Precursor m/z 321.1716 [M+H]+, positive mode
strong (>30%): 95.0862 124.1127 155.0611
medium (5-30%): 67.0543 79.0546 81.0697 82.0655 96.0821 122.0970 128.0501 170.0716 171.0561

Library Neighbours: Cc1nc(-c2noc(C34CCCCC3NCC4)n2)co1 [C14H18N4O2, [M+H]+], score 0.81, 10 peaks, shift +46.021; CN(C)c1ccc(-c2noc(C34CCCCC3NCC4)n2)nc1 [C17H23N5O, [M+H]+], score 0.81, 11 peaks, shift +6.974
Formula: C19H20N4O
Precursor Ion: C19H21N4O+
Groups: secondary amine, benzene ring, pyridine, pyrrolidine
Smiles: C12CCCCC1(c1nc(-c3cccc4ncccc34)no1)CCN2
Instrument: Bruker timsTOF Pro 2
Collision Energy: 60 eV
Ccs: 183.9
